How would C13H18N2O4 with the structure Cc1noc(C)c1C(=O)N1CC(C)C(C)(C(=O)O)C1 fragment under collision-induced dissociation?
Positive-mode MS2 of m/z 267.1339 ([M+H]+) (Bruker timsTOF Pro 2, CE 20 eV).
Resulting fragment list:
strong (>30%): 124.0400 221.1294 267.1344
medium (5-30%): 82.0294 98.0969 126.0923 144.1027
Ion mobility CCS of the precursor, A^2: 158.3
